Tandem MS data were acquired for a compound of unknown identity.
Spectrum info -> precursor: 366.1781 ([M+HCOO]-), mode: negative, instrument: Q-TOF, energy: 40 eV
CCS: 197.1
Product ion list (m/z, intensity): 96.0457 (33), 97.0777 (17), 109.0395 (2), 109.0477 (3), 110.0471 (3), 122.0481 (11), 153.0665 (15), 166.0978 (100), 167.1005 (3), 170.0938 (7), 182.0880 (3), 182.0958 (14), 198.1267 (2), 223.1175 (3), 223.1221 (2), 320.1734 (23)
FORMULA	C15H23N5O3
GROUPS	lactam; urea; piperidine
SMILES	Cc1noc(C2CCN(C(=O)NC3CCC(=O)N(C)C3)CC2)n1
NAME	4-(3-methyl-1,2,4-oxadiazol-5-yl)-N-(1-methyl-6-oxopiperidin-3-yl)piperidine-1-carboxamide
